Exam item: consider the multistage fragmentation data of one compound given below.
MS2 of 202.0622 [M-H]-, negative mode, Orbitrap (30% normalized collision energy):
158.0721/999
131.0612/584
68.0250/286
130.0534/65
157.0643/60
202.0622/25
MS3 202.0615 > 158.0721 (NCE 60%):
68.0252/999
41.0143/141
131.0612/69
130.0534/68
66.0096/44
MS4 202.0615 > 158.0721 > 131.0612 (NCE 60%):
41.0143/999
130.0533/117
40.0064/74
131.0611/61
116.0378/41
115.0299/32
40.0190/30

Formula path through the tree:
C10H8N3O2- -(CO2)-> C9H8N3- -(CHN)-> C8H7N2-
formula	C10H9N3O2
smiles	Cc1cc(-n2cncn2)ccc1C(=O)O
